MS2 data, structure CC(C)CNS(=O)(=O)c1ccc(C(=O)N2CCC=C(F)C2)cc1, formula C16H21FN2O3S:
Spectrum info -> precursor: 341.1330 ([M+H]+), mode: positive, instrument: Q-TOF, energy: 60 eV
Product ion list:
77.0391 ... 405, 92.0503 ... 596, 93.0340 ... 331, 105.0578 ... 549,
116.0500 ... 374, 120.0448 ... 999, 121.0289 ... 566, 176.1076 ... 713
Ion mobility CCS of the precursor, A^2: 187.8
